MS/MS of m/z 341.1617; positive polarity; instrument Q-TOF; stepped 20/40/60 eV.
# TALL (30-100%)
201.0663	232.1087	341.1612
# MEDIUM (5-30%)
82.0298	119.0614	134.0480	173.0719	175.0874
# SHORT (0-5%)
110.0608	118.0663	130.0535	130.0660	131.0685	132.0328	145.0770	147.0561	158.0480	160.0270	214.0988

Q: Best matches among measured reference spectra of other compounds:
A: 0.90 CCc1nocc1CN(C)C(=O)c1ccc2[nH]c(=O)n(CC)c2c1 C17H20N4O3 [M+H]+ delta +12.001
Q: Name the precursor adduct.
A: [M+H]+
Q: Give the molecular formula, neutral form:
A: C18H20N4O3
Q: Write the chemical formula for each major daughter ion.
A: 232.1087 C12H14N3O2+, 201.0663 C11H9N2O2+, 175.0874 C10H11N2O+, 173.0719 C10H9N2O+, 82.0298 C4H4NO+
Q: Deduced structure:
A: CCc1nocc1CN(C)C(=O)c1ccc2[nH]c(=O)n(C3CC3)c2c1
